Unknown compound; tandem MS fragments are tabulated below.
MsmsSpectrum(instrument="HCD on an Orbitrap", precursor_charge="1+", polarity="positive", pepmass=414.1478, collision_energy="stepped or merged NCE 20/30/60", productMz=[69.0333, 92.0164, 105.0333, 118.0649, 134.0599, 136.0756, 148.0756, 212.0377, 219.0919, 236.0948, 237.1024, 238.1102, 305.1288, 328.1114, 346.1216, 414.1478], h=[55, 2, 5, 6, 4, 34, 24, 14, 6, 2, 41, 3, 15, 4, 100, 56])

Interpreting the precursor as [M+H]+ gives M = 414.1478 - 1.0073, i.e. 413.1405 Da.
Neutral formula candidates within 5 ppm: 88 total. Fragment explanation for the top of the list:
C21H23N3O4S -1.0 ppm, 100%
C12H25FN7O4PS -1.2 ppm, 100%
C19H17F2N7O2 -1.6 ppm, 99%
C13H25ClFN7O3S -1.7 ppm, 99%
Tied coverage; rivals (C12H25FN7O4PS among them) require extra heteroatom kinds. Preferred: C21H23N3O4S, -1.0 ppm, RDBE 12.
Fragment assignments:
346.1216 C17H20N3O3S+, loss of C4H4O
305.1288 C19H17N2O2+, loss of C2H7NO2S
237.1024 C15H13N2O+, loss of C6H11NO3S
219.0919 C15H11N2+, loss of C6H13NO4S
212.0377 C9H10NO3S+, loss of C12H14N2O
148.0756 C9H10NO+, loss of C12H14N2O3S
118.0649 C8H8N+, loss of C13H16N2O4S
105.0333 C7H5O+, loss of C14H19N3O3S; benzoyl
69.0333 C4H5O+, loss of C17H19N3O3S
Rough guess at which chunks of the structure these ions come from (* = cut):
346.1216 *N1CCc2ccc(NC(=O)c3ccc(S(=O)(=O)N(C)C)cc3)cc21
305.1288 *c1ccc(C(=O)Nc2ccc3c(c2)N(C(=O)C2CC2)CC3)cc1
237.1024 *c1ccc(C(=O)Nc2ccc3c(c2)N(*)CC3)cc1
212.0377 *C(=O)c1ccc(S(=O)(=O)N(C)C)cc1
This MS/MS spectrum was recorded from CN(C)S(=O)(=O)c1ccc(C(=O)Nc2ccc3c(c2)N(C(=O)C2CC2)CC3)cc1, which has the formula C21H23N3O4S.
